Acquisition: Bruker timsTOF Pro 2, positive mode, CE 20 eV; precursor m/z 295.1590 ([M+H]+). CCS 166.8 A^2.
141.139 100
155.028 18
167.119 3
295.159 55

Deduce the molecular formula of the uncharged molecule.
C14H22N4OS
What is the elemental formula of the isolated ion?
C14H23N4OS+
Substructure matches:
amide, tertiary amine, pyrrolidine
Putative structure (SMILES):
CNc1snc(C)c1C(=O)N1CCC2CCC(C1)N2C
